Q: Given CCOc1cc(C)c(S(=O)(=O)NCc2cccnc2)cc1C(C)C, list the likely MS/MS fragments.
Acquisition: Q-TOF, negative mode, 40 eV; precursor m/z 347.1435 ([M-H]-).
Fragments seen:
peak_list <- data.frame(x = c(64.969, 133.064, 148.091, 149.099, 164.085, 169.006, 239.118, 253.130),
  rel = c(13, 28, 100, 10, 7, 8, 13, 9),
  assignment = c("HO2S-", "C9H9O-", "C10H12O-", NA, NA, "C6H5N2O2S-", NA, NA))
CCS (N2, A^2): 190.2
